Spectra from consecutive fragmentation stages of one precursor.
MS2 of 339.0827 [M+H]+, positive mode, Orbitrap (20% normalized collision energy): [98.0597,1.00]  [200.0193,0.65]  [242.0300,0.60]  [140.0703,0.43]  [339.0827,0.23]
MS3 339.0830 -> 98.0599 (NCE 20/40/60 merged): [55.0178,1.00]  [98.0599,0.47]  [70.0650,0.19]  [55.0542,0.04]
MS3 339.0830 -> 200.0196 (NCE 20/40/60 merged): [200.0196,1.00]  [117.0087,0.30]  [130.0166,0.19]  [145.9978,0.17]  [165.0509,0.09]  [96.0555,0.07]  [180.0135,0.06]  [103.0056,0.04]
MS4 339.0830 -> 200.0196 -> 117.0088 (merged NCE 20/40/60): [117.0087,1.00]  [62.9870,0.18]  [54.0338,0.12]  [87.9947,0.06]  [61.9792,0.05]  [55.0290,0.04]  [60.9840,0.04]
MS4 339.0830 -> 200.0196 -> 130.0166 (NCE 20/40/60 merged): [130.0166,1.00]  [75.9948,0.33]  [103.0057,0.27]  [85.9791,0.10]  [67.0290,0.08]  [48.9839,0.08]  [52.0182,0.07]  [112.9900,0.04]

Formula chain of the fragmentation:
C12H15ClF3N4O2+ -(C7H7ClF3N3O)-> C5H8NO+
C12H15ClF3N4O2+ -(C7H9NO2)-> C5H6ClF3N3+ -(C2H2F3)-> C3H4ClN3+
C12H15ClF3N4O2+ -(C7H9NO2)-> C5H6ClF3N3+ -(CHF3)-> C4H5ClN3+
formula	C12H14ClF3N4O2
smiles	O=C(CC1CCCC(=O)N1)Nc1nn(CC(F)(F)F)cc1Cl
